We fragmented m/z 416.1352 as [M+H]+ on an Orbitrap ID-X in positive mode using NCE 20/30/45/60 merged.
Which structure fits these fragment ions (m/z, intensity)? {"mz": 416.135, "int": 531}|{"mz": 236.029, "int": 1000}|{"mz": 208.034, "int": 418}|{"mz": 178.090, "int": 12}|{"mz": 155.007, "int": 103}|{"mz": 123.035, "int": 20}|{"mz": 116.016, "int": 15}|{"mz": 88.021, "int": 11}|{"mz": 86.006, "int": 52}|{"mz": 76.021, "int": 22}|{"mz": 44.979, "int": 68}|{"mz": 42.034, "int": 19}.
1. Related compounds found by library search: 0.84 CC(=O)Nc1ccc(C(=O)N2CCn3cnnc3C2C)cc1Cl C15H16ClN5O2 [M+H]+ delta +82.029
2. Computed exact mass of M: 415.1278
3. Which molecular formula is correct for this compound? C20H19F2N5OS
4. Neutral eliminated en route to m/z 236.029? C10H13FN2
5. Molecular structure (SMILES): Cc1nc(Nc2ccc(F)cn2)sc1C(=O)N1CCN(c2ccc(F)cc2)CC1
6. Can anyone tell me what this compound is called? 5-FLUORO-N-{5-[4-(4-FLUOROPHENYL)PIPERAZINE-1-CARBONYL]-4-METHYL-1,3-THIAZOL-2-YL}PYRIDIN-2-AMINE
